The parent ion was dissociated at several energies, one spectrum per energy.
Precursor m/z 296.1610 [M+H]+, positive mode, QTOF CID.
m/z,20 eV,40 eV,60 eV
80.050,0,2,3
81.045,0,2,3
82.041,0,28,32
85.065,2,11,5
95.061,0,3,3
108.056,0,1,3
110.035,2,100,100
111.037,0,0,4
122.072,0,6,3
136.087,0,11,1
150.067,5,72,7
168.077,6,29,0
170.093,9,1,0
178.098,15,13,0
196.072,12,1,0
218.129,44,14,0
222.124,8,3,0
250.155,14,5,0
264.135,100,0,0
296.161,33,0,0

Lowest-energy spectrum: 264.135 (C13H18N3O3+) on top. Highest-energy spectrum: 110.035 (C4H4N3O+) on top.
- Peak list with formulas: 264.135 C13H18N3O3+; 250.155 C13H20N3O2+; 218.129 C12H16N3O+; 196.072 C8H10N3O3+; 178.098 C9H12N3O+; 168.077 C7H10N3O2+; 150.067 C7H8N3O+; 136.087 C7H10N3+
- Elemental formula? C14H21N3O4
- Report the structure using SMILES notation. COC1(CC(=O)Nc2cnn(C(C)(C)C(=O)O)c2)CCC1
